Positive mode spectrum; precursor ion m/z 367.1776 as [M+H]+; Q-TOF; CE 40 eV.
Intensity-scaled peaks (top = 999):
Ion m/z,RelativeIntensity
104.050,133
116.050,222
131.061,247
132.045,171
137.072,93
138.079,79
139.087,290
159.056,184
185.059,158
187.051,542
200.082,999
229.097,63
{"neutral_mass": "366.1692", "precursor_ion": "C20H23N4O3+", "fragments": "229.097 C13H13N2O2+; 200.082 C11H10N3O+; 187.051 C10H7N2O2+; 159.056 C9H7N2O+; 139.087 C7H11N2O+; 138.079 C7H10N2O+; 137.072 C7H9N2O+; 131.061 C8H7N2+", "formula": "C20H22N4O3", "rdbe": "12", "groups": "amide, methoxy, pyridine", "smiles": "CCCc1noc2nc(C3CC3)cc(C(=O)N(C)c3ncccc3OC)c12"}
